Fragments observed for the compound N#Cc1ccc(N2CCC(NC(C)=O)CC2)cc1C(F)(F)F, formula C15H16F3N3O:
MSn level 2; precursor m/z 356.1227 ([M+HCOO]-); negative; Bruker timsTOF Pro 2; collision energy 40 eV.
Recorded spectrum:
strong (>30%): 112.077
medium (5-30%): 170.023 185.033 310.117
weak (<5%): 102.038 150.017 310.125
Collision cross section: 181.8
